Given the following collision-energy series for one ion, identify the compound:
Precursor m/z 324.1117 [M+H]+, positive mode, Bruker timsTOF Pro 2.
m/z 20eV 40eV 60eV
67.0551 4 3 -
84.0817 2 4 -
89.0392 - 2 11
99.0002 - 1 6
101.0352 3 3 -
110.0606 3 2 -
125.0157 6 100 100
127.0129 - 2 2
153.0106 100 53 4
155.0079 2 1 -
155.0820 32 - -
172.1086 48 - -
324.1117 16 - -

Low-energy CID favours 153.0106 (C8H6ClO+), whereas high-energy CID favours 125.0157 (C7H6Cl+).
fragments: 172.1086 C7H14N3O2+, 155.0820 C7H11N2O2+, 153.0106 C8H6ClO+, 125.0157 C7H6Cl+, 89.0392 C7H5+
formula: C15H18ClN3O3
smiles: NC1CC(CNC(=O)C(=O)NC2COc3ccc(Cl)cc32)C1
